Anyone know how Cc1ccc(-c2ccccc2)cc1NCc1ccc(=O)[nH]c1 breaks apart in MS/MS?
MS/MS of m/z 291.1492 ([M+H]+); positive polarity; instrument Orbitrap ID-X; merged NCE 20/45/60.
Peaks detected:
above 30% of base peak: 291.1492; 108.0442
5-30%: 184.1120; 169.0886; 109.0520; 80.0493; 53.0385
below 5%: 196.1120; 183.1043; 182.0965; 181.0885; 167.0855; 96.0442
